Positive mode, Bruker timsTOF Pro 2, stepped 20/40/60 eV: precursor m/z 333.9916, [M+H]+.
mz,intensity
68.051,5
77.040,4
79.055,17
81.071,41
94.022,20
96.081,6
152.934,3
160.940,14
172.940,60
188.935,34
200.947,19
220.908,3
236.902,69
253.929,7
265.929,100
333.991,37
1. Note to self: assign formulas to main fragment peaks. 265.929 C7H6BrFNO2S+, 253.929 C6H6BrFNO2S+, 236.902 C6H3BrFO2S+, 172.940 C6H3BrF+, 96.081 C6H10N+, 94.022 C6H3F+, 81.071 C6H9+, 68.051 C4H6N+
2. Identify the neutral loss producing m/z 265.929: C5H8
3. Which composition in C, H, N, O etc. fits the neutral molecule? C12H13BrFNO2S
4. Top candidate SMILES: O=S(=O)(c1c(F)cccc1Br)N1CC2CCC1C2
